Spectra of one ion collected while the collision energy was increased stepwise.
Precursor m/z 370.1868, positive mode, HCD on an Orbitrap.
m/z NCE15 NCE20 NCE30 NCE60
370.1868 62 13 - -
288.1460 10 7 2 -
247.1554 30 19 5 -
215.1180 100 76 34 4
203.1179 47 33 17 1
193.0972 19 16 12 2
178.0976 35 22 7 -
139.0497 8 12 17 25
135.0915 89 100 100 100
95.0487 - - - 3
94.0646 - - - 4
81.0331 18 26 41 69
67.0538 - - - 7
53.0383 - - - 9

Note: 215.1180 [C13H15N2O+] is the top peak at low CE, replaced by 135.0915 [C8H11N2+] once the energy is high.
adduct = [M+H]+
fragments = 288.1460 C14H18N5O2+; 215.1180 C13H15N2O+; 178.0976 C9H12N3O+; 139.0497 C6H7N2O2+; 135.0915 C8H11N2+; 81.0331 C5H5O+
formula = C19H23N5O3
smiles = COc1nn(C)cc1C(=O)N(Cc1ccco1)Cc1nn(C)c2c1CCC2
